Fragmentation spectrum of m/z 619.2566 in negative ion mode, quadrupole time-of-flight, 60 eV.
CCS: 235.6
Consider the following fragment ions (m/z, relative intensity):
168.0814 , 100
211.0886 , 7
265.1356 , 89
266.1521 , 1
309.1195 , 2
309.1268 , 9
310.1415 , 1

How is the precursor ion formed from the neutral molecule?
[2M-H]-
Molecular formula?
C18H18N2O3
Canonical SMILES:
Cc1ccc(-c2cncc(C(=O)N3CCC(C(=O)O)C3)c2)cc1
